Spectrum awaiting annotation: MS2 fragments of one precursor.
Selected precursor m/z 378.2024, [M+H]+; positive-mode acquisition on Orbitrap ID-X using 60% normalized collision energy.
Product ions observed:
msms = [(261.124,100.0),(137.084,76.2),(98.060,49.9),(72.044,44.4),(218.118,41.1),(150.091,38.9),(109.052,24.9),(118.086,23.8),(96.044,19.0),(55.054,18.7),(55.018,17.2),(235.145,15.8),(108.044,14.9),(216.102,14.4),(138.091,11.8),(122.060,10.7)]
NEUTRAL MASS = 377.1951
PRECURSOR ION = C19H28N3O5+
FORMULA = C19H27N3O5
SMILES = CCOC(=O)CCNC(=O)NCC1CC(=O)N(c2ccc(OCC)cc2)C1
